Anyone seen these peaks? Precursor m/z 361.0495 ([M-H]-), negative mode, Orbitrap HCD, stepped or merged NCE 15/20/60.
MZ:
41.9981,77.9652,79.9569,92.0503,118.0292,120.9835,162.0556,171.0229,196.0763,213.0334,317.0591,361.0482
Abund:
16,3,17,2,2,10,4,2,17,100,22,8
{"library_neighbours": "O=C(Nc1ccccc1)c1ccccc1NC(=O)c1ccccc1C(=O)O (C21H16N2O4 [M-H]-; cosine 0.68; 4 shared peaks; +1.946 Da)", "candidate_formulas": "C16H14N2O6S (-1.3 ppm), C14H12Cl2N8 (+1.6 ppm), C9H16F5O7P (+3.9 ppm), C15H17F2O4PS (+4.0 ppm); 76 CHNOPSFCl formulas within 5 ppm", "formula": "C16H14N2O6S", "fragments": "317.0591 C15H13N2O4S-, 213.0334 C8H9N2O3S-, 196.0763 C13H10NO-", "neutral_losses": "CO2 (carbon dioxide) to 317.0591", "name": "Phthalylsulfacetamide", "smiles": "O=C(Nc1ccc(S(=O)(=O)NC(C)=O)cc1)c1ccccc1C(=O)O"}
